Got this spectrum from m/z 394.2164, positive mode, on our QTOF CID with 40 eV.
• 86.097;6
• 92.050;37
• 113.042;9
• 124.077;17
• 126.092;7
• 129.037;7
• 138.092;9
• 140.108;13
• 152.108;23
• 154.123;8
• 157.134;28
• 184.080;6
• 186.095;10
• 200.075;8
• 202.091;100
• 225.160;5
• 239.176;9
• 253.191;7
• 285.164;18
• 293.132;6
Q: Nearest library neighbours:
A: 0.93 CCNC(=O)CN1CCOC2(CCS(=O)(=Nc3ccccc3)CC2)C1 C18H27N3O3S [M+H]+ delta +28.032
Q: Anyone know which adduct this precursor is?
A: [M+H]+
Q: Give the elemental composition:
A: C20H31N3O3S
Q: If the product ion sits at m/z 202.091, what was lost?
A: C11H16N2O
Q: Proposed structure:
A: CC(C)CNC(=O)CN1CCOC2(CCS(=O)(=Nc3ccccc3)CC2)C1
